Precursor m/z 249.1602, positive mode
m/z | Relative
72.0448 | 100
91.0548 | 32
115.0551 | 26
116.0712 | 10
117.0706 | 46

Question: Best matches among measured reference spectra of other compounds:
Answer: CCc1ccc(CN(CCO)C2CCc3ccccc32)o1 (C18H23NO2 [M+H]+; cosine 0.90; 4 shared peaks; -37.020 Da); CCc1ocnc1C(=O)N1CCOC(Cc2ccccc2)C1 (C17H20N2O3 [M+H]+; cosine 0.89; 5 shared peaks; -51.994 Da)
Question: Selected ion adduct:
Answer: [M+H]+
Question: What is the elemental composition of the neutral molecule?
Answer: C14H20N2O2
Question: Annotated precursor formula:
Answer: C14H21N2O2+
Question: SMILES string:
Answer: C1C(Cc2ccccc2)OCCN1C(=O)N(C)C
Question: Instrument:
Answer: Bruker timsTOF Pro 2
Question: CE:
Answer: 40 eV
Question: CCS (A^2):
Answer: 153.8
